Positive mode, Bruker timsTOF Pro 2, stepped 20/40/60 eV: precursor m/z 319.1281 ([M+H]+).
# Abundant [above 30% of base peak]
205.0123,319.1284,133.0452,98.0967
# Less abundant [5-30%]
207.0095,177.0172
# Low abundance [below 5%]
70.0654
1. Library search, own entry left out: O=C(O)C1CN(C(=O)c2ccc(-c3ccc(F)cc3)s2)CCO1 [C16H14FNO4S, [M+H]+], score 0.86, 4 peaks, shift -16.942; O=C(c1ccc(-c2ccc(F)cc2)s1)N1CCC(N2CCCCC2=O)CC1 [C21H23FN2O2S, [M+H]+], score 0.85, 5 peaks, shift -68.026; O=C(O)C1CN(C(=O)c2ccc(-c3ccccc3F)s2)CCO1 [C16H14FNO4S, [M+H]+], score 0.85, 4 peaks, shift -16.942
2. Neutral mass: 318.1202
3. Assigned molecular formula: C17H19FN2OS
4. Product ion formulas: 205.0123 C11H6FOS+; 177.0172 C10H6FS+; 98.0967 C6H12N+; 70.0654 C4H8N+
5. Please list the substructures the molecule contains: amide, tertiary amine, benzene ring, piperidine, thiophene, aryl fluoride
6. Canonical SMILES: CN1CCC(NC(=O)c2ccc(-c3ccc(F)cc3)s2)CC1
